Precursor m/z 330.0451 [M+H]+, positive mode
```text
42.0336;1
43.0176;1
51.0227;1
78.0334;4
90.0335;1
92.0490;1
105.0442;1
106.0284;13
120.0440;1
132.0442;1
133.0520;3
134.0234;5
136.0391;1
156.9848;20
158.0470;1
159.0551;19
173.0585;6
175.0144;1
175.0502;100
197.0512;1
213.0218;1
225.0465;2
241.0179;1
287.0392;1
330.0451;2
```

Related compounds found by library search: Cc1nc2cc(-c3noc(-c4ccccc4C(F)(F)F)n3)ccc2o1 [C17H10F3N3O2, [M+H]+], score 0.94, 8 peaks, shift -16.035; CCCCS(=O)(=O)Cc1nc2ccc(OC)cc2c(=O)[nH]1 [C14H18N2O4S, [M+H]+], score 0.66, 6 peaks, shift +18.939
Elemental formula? C16H9ClFN3O2
Annotation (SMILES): Cc1nc2cc(-c3noc(-c4c(F)cccc4Cl)n3)ccc2o1
Instrument: Orbitrap ID-X
Which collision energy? NCE 60
